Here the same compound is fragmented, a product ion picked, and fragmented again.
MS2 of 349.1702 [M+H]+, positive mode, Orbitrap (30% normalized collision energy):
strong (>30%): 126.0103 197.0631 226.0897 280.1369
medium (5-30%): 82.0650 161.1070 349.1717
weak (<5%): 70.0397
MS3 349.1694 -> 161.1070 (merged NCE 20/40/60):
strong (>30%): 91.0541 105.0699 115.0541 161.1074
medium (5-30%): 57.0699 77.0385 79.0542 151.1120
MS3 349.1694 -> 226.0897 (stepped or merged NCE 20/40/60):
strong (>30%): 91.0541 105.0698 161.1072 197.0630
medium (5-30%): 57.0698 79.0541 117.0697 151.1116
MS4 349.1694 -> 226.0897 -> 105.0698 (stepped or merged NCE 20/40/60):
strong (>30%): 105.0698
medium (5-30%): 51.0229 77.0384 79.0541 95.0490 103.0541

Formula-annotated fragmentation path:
C17H25N4O2S+ -(C6H9N3)-> C11H16NO2S+
{"formula": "C17H24N4O2S", "smiles": "CC(C)(C)c1ccc(S(=O)(=O)N2CCC(n3nccn3)CC2)cc1"}
